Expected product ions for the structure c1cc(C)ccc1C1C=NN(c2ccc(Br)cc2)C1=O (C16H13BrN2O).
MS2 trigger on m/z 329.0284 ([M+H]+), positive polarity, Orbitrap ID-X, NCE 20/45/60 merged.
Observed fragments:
m/z 105.070 = 13 / 117.057 = 37 / 130.065 = 23 / 132.081 = 30 / 158.060 = 57 / 169.960 = 12 / 194.096 = 19 / 329.029 = 100.
